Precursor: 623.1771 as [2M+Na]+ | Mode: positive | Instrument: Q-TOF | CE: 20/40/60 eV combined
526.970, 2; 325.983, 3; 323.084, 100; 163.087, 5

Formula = C13H17FN2O3S
Fragments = 323.084 C13H17FN2NaO3S+
Rdbe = 6
Groups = amide; sulfone; primary amine; benzene ring; pyrrolidine; aryl fluoride
Smiles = O=C(C(C)S(=O)(=O)c1ccc(F)cc1)N1CCC(N)C1
Name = 1-(3-aminopyrrolidin-1-yl)-2-(4-fluorobenzenesulfonyl)propan-1-one
